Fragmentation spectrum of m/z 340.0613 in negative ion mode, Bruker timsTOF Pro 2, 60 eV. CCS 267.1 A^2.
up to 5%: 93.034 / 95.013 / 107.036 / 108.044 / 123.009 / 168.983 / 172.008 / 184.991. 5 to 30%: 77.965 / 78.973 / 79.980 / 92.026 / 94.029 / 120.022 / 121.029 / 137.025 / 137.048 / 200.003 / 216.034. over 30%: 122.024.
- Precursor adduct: [M-H]-
- Which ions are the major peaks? 121.029 C7H5O2-; 94.029 C5H4NO-; 92.026 C4H2N3-; 79.980 H2NO2S-; 77.965 NO2S-
- Ion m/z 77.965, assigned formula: NO2S-
- What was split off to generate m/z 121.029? C6H9N3O4S
- State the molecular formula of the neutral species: C13H15N3O6S
- Key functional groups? carboxylic acid; methoxy; aniline nitrogen; sulfonamide; benzene ring; pyrazole
- Can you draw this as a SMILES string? COc1ccc(OC)c(S(=O)(=O)Nc2cc(C(=O)O)n(C)n2)c1
